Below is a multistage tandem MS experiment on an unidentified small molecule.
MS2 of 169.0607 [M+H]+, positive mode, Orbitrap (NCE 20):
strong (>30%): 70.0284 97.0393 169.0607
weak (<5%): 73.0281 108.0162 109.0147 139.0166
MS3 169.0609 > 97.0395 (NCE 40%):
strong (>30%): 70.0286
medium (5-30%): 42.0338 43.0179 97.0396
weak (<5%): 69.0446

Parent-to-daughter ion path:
C7H9N2O3+ -(C3H4O2)-> C4H5N2O+
1. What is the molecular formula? C7H8N2O3
2. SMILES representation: O=C(O)CCn1cnccc1=O
